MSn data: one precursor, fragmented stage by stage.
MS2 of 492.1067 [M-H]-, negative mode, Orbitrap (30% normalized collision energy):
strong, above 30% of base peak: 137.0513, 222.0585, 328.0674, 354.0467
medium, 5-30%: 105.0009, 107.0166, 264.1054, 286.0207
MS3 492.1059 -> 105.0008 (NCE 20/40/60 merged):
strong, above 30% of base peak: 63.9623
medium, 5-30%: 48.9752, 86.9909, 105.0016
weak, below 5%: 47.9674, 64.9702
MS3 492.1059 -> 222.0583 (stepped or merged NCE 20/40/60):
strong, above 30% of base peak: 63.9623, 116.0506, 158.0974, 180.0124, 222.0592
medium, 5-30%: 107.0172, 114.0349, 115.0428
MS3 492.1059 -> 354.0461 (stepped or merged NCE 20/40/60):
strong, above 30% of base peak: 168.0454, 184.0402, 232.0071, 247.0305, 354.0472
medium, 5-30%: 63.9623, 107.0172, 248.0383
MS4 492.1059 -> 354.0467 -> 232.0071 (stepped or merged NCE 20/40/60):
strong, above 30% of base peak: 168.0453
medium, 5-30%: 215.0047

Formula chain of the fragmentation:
C22H23FN3O5S2- -(C19H18FN3O3S)-> C3H5O2S-
C22H23FN3O5S2- -(C11H11FN2O3S)-> C11H12NO2S-
C22H23FN3O5S2- -(C7H7FN2)-> C15H16NO5S2-
{"formula": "C22H24FN3O5S2", "smiles": "CCCS(=O)(=O)c1c(S(=O)(=O)CCC)c2ccccn2c1C(=O)NN=Cc1cccc(F)c1"}
